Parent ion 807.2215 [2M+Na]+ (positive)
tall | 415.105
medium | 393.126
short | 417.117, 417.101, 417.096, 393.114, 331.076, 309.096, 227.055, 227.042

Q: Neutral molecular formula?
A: C17H20N4O5S
Q: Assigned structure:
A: Cc1noc(C2CCC(CNS(=O)(=O)c3ccc4c(c3)C(=O)NCC4)O2)n1
Q: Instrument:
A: Bruker timsTOF Pro 2
Q: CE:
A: 60 eV
Q: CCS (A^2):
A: 264.4
